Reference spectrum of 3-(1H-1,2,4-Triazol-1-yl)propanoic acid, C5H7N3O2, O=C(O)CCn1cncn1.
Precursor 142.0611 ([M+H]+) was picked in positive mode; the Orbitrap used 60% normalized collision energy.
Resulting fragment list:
# strong, above 30% of base peak
70.0396
# medium, 5-30%
43.0289 / 45.0333
# weak, below 5%
43.0177 / 55.0176 / 73.0281
